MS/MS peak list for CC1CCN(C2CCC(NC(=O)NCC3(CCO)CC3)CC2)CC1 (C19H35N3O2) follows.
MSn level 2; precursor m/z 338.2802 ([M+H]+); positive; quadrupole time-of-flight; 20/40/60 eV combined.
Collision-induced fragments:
BIG PEAKS, above 30% of base peak: m/z 223.1816; 338.2817
MID-SIZE PEAKS, 5-30%: m/z 81.0707; 100.1128; 239.1765
SMALL PEAKS, below 5%: m/z 79.0550; 98.0970; 99.0814; 180.1757; 197.2023
